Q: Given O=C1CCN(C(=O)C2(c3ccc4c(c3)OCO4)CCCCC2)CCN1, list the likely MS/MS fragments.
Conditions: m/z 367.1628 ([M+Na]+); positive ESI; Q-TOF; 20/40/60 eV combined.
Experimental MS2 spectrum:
77.039 [6](C6H5+) 135.044 [100](C8H7O2+) 203.081 [5](C11H11N2O2+) 367.161 [23](C19H24N2NaO4+)
Collision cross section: 184.5
